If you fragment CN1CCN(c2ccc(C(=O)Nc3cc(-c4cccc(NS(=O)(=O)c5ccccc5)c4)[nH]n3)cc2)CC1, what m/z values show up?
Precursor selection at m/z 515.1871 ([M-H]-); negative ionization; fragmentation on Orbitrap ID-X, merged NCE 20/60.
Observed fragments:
515.1848 [100] [C27H27N6O3S-] 304.1194 [41] [C17H14N5O-] 172.0754 [10] 198.0544 [10] 199.0622 [10] 330.1348 [10] [C19H16N5O-] 374.1848 [6] 141.0015 [6] [C6H5O2S-]
